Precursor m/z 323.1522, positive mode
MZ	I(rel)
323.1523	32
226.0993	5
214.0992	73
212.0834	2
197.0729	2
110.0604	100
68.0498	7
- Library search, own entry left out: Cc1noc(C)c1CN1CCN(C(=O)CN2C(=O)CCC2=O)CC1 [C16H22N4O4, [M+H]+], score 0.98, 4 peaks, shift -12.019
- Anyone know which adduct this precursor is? [M+H]+
- MolecularFormula: C15H19FN4O3
- Annotated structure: Cc1noc(C)c1CN1CC(F)CC1CNC(=O)c1ccon1
- Instrument: Bruker timsTOF Pro 2
- CE: 20 eV
- Collision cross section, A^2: 169.9
